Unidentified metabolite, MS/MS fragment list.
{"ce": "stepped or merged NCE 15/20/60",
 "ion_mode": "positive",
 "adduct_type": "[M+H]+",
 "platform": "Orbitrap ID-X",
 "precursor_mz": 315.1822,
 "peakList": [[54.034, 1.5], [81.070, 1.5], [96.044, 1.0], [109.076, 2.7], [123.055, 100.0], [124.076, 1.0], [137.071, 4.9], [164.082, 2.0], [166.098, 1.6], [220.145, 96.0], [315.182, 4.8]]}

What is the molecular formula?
C17H22N4O2
Functional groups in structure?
amide; pyridine; piperidine; pyrazole
Structure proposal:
C1C(COc2ccncc2)CCCN1C(=O)c1cc(C)nn1C
